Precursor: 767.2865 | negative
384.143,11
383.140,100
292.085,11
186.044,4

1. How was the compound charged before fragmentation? [2M-H]-
2. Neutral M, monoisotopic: 384.1474
3. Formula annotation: C24H20N2O3
4. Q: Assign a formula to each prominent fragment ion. 383.140 C24H19N2O3-, 186.044 C10H6N2O2-
5. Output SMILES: N(Cc1ccc(OCc2ccccc2)cc1)C(=O)c1c[nH]c(=O)c2ccccc12
6. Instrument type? Bruker timsTOF Pro 2
7. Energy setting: 20/40/60 eV combined
8. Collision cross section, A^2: 277.1
